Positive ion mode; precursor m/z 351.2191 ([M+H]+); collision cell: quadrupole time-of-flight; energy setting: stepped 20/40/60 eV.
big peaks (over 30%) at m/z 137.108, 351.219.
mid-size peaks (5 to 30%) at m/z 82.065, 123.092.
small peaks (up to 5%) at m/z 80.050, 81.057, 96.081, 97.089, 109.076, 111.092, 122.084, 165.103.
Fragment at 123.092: C7H11N2+. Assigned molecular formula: C21H26N4O. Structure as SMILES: Cc1nn(C)c(C)c1C(C)C(=O)N1CCCC1C(C#N)c1ccccc1.
